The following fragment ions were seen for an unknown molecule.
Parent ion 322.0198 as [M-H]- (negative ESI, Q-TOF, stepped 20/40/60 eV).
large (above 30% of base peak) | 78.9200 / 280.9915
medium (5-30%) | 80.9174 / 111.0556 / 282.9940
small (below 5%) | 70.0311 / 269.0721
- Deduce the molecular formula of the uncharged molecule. C13H14BrN3O2
- SMILES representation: Cc1noc(C)c1NC(=O)NCc1ccc(Br)cc1
